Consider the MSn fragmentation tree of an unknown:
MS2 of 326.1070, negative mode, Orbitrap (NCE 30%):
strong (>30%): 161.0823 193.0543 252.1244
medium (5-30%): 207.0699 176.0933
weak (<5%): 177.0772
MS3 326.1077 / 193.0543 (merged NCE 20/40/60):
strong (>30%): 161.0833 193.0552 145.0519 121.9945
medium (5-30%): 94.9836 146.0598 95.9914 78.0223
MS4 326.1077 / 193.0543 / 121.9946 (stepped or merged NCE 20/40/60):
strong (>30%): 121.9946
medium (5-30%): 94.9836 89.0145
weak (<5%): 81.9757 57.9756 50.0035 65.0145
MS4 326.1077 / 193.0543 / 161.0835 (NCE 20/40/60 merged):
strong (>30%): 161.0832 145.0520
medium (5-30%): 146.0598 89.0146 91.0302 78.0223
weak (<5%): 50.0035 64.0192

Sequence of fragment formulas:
C16H16N5OS-, minus C8H7NO gives C8H9N4S-, minus S gives C8H9N4-
{"adduct": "[M-H]-", "formula": "C16H17N5OS", "smiles": "CC(C)c1nnc2ccc(SCC(=O)Nc3ccccc3)nn12"}
